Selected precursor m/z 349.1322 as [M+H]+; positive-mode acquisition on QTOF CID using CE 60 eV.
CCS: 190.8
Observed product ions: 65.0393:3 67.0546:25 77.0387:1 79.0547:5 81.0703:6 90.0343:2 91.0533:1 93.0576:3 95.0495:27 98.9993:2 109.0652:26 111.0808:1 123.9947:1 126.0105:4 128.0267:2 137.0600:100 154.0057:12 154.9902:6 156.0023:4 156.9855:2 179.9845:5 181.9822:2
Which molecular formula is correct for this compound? C18H21ClN2O3. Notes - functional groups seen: amide; benzene ring; furan; aryl chloride. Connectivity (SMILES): Cc1oc(C)c(C(=O)Nc2ccc(C(=O)NCCC)c(Cl)c2)c1C.
